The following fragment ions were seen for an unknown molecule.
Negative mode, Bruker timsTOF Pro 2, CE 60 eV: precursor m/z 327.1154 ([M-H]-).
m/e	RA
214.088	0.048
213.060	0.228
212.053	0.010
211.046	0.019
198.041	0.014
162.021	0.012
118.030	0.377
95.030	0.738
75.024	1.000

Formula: C18H17FN2O3
Smiles: O=C(Nc1ccc(C(=O)N2CCOCC2)cc1)c1cccc(F)c1
